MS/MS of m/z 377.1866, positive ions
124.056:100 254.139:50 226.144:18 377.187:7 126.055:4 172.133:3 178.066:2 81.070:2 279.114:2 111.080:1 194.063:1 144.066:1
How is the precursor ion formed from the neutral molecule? [M+H]+
Formula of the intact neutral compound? C20H25FN2O4
Which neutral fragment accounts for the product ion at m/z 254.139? C7H6FN
Structural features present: amide; lactam; benzene ring; aryl fluoride
Best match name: 4-{3,8-dioxa-11-azaspiro[5.6]dodecane-11-carbonyl}-1-(4-fluorophenyl)pyrrolidin-2-one
Any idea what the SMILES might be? C1COCC2(CCOCC2)CN1C(=O)C1CC(=O)N(c2ccc(F)cc2)C1
MS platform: Orbitrap ID-X
Energy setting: NCE 30
